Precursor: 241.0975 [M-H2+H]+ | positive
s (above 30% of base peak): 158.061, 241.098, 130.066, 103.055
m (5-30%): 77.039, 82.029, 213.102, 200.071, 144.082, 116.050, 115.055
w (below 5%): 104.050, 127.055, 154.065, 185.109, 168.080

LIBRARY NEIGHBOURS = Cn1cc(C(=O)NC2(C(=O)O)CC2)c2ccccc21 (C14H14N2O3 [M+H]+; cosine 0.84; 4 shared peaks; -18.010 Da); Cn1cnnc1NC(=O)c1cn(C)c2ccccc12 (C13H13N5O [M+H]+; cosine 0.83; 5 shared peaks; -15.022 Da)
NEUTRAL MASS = 242.1055
FORMULA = C14H14N2O2
FRAGMENTS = 213.102 C13H13N2O+, 200.071 C12H10NO2+, 158.061 C10H8NO+, 144.082 C10H10N+, 130.066 C9H8N+, 103.055 C8H7+, 82.029 C4H4NO+, 77.039 C6H5+
SMILES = Cc1cc(C(=O)NC2CCc3ccccc32)on1
INSTRUMENT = Bruker timsTOF Pro 2
COLLISION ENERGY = 20/40/60 eV combined
CCS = 150.5
